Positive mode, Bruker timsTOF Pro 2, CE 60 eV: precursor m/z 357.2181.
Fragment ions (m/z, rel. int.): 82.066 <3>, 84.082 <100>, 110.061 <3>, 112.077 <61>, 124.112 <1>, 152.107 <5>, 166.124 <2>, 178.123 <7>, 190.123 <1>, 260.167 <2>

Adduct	[M+H]+
Candidate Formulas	C21H28N2O3 (+2.3 ppm), C20H33ClO3 (-2.8 ppm), C14H33N2O6P (+9.0 ppm); 42 CHNOPSFCl formulas within 10 ppm
Formula	C21H28N2O3
Fragments	178.123 C11H16NO+, 152.107 C9H14NO+, 112.077 C6H10NO+, 110.061 C6H8NO+, 84.082 C5H10N+
Diagnostic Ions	84.082 = tetrahydropyridinium (piperidine type)
Smiles	O=C(C1CCCN(C(=O)C2CC2)C1)N1CCC(Oc2ccccc2)CC1
